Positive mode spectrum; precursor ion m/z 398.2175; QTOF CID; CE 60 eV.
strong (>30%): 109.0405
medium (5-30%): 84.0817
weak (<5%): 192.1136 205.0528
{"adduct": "[M+H]+", "candidate_formulas": "C18H33F2NO4S (+1.0 ppm), C19H26F3N5O (+3.2 ppm), C20H32ClN3O3 (-7.5 ppm), C18H34Cl2FN3O (+9.9 ppm); 55 CHNOPSFCl formulas within 10 ppm", "formula": "C19H26F3N5O", "fragments": "109.0405 C5H5N2O+, 84.0817 C5H10N+", "groups": "amide; piperidine; pyrazole; trifluoromethyl", "smiles": "CCC(CC)n1nc(C)cc1C(=O)N1CCCC(n2ccc(C(F)(F)F)n2)C1", "name": "1-[3-methyl-1-(pentan-3-yl)-1H-pyrazole-5-carbonyl]-3-[3-(trifluoromethyl)-1H-pyrazol-1-yl]piperidine"}
